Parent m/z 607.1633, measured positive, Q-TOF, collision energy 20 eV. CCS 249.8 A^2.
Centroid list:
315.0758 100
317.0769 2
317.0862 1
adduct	[2M+Na]+
formula	C14H13FN2O4
